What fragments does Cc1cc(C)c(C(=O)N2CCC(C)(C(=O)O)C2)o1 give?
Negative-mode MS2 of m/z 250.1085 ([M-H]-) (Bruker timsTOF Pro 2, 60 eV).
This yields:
```
79.019/52 [C5H3O-]
93.035/100 [C6H5O-]
95.050/60 [C6H7O-]
```
Collision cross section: 177.2
